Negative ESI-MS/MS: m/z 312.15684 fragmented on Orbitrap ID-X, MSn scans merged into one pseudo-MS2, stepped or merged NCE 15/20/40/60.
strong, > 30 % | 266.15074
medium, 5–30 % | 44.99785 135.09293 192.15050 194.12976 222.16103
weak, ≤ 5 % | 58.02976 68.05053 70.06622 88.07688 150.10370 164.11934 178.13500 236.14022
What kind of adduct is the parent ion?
[M+HCOO]-
Candidate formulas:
C13H21N3O3 (+1.3 ppm), C10H22FN3O4 (-3.0 ppm), C11H26NO4P (-4.9 ppm); 5 CHNOPSFCl formulas within 5 ppm
Neutral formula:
C13H21N3O3
Label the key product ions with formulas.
266.15074 C13H20N3O3-, 222.16103 C12H20N3O-, 44.99785 CHO2-
Elucidated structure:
CC(C)(C)c1cc(N(CC)CCO)nc(C(=O)O)n1
